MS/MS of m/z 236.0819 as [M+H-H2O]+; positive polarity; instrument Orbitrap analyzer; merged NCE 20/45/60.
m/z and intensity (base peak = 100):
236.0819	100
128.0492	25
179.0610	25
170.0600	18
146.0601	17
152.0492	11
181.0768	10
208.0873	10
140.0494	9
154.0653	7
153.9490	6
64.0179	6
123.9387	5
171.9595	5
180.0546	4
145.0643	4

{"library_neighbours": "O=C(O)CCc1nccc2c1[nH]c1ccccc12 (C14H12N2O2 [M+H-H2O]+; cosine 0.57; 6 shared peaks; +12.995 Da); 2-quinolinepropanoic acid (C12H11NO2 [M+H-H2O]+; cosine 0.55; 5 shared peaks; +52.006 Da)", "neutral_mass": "253.0851", "candidate_formulas": "C14H11N3O2 (+0.2 ppm), C6H13ClFN7O (-0.9 ppm), C9H12ClN7 (+3.6 ppm), C11H12FN3O3 (-4.3 ppm); 8 CHNOPSFCl formulas within 5 ppm", "formula": "C14H11N3O2", "smiles": "Cn1nc(C(=O)O)c2c(-c3ccccc3)ccnc21"}
